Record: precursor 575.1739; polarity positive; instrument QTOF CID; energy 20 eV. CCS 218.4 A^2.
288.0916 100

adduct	[2M+H]+
formula	C13H13N5OS
precursor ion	C26H27N10O2S2+
rdbe	10
